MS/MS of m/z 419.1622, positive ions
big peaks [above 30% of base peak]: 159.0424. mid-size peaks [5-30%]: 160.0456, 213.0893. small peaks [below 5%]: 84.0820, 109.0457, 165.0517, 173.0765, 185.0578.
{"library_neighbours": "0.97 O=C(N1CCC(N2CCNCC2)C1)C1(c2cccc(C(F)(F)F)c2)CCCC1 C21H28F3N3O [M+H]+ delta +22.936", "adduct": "[M+H]+", "formula": "C19H25F3N2O3S", "fragments": "213.0893 C12H12F3+; 159.0424 C8H6F3+; 84.0820 C5H10N+", "rdbe": "7", "smiles": "CS(=O)(=O)NC1CCCN(C(=O)C2(c3cccc(C(F)(F)F)c3)CCCC2)C1", "name": "N-(1-{1-[3-(trifluoromethyl)phenyl]cyclopentanecarbonyl}piperidin-3-yl)methanesulfonamide", "instrument": "Bruker timsTOF Pro 2", "collision_energy": "60 eV", "ccs": "185.7"}
